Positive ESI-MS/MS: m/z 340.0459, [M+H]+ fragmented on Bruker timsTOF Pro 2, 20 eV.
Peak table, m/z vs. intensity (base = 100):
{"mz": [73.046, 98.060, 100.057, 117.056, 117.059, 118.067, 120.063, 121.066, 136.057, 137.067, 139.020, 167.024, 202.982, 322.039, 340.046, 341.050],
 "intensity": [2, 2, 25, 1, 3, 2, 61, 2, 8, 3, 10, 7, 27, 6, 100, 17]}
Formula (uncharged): C12H12F3NO5S. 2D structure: O=C(O)c1ccc(S(=O)(=O)N2CCC(O)C(F)(F)C2)cc1F.
